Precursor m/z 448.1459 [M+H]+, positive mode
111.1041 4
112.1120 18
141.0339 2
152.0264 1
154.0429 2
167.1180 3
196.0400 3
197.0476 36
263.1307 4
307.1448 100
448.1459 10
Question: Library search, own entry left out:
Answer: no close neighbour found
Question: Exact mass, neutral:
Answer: 447.1383
Question: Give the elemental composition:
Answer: C22H26ClN3O3S
Question: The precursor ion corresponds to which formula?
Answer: C22H27ClN3O3S+
Question: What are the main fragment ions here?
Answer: 197.0476 C9H10ClN2O+; 167.1180 C9H15N2O+; 112.1120 C7H14N+; 111.1041 C7H13N+
Question: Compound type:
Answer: Sulfanilides
Question: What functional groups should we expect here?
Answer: amide, aniline nitrogen, sulfonamide, benzene ring, aryl chloride
Question: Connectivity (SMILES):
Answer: Cc1cc(Cl)ccc1N(CC(=O)NN=C1CCCCCC1)S(=O)(=O)c1ccccc1
Question: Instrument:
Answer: Orbitrap ID-X
Question: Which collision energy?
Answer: NCE 20
